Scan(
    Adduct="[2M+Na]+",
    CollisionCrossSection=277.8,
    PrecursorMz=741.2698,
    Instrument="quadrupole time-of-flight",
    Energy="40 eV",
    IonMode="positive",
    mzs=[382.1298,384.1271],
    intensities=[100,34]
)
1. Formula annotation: C19H22ClN3O2
